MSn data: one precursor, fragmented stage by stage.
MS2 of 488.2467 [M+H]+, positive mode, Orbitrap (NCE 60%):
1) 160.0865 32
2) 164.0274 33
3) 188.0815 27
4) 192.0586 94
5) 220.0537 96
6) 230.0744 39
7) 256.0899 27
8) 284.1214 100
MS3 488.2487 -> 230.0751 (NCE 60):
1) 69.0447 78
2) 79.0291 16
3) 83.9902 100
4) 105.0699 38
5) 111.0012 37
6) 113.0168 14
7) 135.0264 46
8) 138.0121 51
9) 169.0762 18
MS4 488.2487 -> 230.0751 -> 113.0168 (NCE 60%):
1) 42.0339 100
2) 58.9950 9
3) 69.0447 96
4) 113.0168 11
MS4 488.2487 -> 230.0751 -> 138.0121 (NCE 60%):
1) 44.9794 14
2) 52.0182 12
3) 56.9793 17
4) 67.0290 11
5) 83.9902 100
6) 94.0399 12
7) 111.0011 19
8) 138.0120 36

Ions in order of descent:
C28H34N5OS+ -(C16H22N2O)-> C12H12N3S+ -(C8H7N)-> C4H5N2S+
C28H34N5OS+ -(C16H22N2O)-> C12H12N3S+ -(C7H8)-> C5H4N3S+
Q: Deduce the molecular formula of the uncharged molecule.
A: C28H33N5OS
Q: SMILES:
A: c1cc(Sc2nccnc2N2CCCC(C(=O)N3CCN(c4cccc(C)c4)CC3)C2)ccc1C
Q: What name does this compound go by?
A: 2-{3-[4-(3-METHYLPHENYL)PIPERAZINE-1-CARBONYL]PIPERIDIN-1-YL}-3-[(4-METHYLPHENYL)SULFANYL]PYRAZINE
